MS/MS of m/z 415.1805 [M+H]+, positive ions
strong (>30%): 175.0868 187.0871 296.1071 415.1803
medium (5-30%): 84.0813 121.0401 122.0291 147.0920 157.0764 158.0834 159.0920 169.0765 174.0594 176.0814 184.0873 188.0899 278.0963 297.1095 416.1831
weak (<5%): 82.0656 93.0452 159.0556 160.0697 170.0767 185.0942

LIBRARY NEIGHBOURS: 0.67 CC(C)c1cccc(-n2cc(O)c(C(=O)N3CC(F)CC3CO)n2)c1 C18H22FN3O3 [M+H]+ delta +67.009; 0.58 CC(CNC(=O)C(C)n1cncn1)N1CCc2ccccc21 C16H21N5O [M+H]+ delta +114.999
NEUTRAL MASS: 414.1726
FORMULA: C21H26N4O3S
FRAGMENTS: 187.0871 C11H11N2O+, 175.0868 C10H11N2O+, 169.0765 C11H9N2+, 157.0764 C10H9N2+, 84.0813 C5H10N+
GROUPS: amide, sulfonamide, benzene ring, pyridine, piperidine
SMILES: N(c1ncccc1C(=O)N1CCc2ccccc21)C1CCN(S(=O)(=O)CC)CC1
NAME: 3-(2,3-dihydro-1H-indole-1-carbonyl)-N-[1-(ethanesulfonyl)piperidin-4-yl]pyridin-2-amine
INSTRUMENT: Bruker timsTOF Pro 2
COLLISION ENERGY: stepped 20/40/60 eV
CCS: 200.9
